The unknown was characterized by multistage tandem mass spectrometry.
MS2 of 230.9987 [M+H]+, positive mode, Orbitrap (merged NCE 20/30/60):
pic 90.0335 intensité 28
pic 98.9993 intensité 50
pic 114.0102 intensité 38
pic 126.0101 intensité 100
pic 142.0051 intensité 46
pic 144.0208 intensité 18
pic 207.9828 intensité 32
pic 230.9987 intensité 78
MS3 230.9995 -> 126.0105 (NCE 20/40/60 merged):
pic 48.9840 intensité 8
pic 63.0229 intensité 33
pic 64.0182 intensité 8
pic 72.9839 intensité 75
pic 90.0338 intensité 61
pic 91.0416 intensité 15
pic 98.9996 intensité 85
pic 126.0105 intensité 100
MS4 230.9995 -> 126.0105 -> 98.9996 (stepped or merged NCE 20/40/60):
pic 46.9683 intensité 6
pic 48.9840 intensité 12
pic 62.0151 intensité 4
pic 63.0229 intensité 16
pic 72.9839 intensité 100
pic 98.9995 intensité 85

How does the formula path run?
C8H8ClN2O2S+ -(C2H3NO2S)-> C6H5ClN+ -(CHN)-> C5H4Cl+
Question: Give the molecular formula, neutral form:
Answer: C8H7ClN2O2S
Question: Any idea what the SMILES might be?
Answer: CC1=NS(=O)(=O)c2cc(Cl)ccc2N1
Question: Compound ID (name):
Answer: diazoxide
